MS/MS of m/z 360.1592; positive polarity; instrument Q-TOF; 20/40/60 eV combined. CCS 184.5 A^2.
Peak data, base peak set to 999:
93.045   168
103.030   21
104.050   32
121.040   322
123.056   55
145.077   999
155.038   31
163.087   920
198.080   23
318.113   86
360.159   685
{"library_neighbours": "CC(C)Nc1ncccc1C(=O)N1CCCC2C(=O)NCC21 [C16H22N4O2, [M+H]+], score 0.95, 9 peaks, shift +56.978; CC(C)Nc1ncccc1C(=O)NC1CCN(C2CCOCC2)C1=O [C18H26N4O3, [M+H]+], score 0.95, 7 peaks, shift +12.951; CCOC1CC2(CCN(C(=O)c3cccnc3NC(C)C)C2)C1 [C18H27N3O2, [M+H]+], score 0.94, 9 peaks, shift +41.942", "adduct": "[M+H]+", "neutral_mass": "359.1513", "formula": "C18H22ClN5O", "neutral_losses": "C3H6 (propene) to 318.113", "groups": "amide, pyridine, piperazine, aryl chloride", "smiles": "CC(C)Nc1ncccc1C(=O)N1CCN(c2ccc(Cl)cn2)CC1"}
